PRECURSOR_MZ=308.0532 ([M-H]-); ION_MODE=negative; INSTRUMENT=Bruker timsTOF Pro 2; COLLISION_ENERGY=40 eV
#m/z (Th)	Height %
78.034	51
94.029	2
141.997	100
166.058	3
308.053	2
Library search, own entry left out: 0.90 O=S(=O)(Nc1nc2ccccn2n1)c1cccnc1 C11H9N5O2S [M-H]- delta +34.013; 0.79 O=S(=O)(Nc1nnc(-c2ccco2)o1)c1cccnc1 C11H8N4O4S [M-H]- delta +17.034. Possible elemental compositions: C10H11ClF3N5O (+0.2 ppm), C13H15N3O2S2 (-0.3 ppm), C11H9F2N7S (-1.1 ppm), C9H18ClF2NO4S (-2.7 ppm); 68 CHNOPSFCl formulas within 10 ppm. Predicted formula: C13H15N3O2S2. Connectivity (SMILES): O=S(=O)(Nc1nc2c(s1)CCCCC2)c1cccnc1.
